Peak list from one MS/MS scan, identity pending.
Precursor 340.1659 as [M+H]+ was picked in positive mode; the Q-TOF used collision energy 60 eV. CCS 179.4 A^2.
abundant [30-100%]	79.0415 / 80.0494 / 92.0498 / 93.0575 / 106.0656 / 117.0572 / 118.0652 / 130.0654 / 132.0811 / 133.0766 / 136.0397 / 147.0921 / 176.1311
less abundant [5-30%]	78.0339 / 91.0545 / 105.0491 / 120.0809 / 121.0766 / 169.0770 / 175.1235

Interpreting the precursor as [M+H]+ gives M = 340.1659 - 1.0073, i.e. 339.1586 Da.
Searched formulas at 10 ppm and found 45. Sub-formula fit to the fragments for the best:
C19H21N3O3 +1.0 ppm, 97%
C16H22FN3O4 -2.4 ppm, 96%
C13H22N7O2P +4.0 ppm, 97%
C12H18FN9O2 +5.5 ppm, 97%
Equal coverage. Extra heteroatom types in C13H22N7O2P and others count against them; C19H21N3O3 stands (+1.0 ppm, RDBE 11).
Working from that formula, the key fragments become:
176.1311 C11H16N2+, loss of C8H6NO3
147.0921 C9H11N2+, loss of C10H11NO3
136.0397 C7H6NO2+, loss of C12H16N2O
133.0766 C8H9N2+, loss of C11H13NO3
130.0654 C9H8N+, loss of C10H14N2O3
118.0652 C8H8N+, loss of C11H14N2O3
106.0656 C7H8N+, loss of C12H14N2O3
93.0575 C6H7N+, loss of C13H15N2O3
79.0415 C5H5N+, loss of C14H17N2O3
Note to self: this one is C(=O)(OC)c1cccc(C(=O)N2CCCCCC2c2ccncc2)n1, C19H21N3O3.
